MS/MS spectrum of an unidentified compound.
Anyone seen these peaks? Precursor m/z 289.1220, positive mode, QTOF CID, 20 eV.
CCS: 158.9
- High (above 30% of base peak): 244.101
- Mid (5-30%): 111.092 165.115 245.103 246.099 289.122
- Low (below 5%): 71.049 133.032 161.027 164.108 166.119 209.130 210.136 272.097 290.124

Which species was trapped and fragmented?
[M+H]+
Which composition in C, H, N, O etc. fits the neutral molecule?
C12H20N2O4S
Which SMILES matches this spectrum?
CC1(C(N)=O)CCN(C(=O)C2(S(C)(=O)=O)CCC2)C1
